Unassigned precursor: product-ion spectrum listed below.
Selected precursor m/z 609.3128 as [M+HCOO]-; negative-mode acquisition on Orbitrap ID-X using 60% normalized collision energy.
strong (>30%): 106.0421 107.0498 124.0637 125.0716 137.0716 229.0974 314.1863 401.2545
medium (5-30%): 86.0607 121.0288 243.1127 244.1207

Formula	C28H44N4O8
Name	Mizagliflozin
Smiles	Cc1cc(OCCCNCC(C)(C)C(N)=O)ccc1Cc1c(OC2OC(CO)C(O)C(O)C2O)n[nH]c1C(C)C
